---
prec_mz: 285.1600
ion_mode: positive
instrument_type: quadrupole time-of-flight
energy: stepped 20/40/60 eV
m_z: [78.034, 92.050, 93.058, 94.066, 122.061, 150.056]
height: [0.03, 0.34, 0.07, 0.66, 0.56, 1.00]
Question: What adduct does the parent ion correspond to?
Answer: [M+H]+
Question: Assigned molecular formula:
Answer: C17H20N2O2
Question: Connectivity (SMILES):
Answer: Cc1ccc(OCC(=O)Nc2c(C)cc(C)cc2C)nc1
